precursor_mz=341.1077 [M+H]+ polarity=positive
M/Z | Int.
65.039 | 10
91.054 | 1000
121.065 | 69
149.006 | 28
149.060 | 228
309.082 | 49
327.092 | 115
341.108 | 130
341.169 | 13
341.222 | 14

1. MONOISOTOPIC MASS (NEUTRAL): 340.0994
2. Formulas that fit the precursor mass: C14H17FN4O3S (-0.3 ppm), C17H16N4O2S (+3.0 ppm), C13H21FO7S (+3.6 ppm), C24H17Cl (-4.3 ppm); 44 CHNOPSFCl formulas within 5 ppm
3. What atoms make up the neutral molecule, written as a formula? C17H16N4O2S
4. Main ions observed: 327.092 C16H15N4O2S+, 149.060 C9H9O2+, 91.054 C7H7+
5. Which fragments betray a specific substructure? 91.054 = benzyl/tropylium
6. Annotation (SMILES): COC(=O)c1ccc(CSc2nnnn2Cc2ccccc2)cc1
7. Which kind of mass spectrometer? Orbitrap ID-X
8. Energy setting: merged NCE 15/20/60
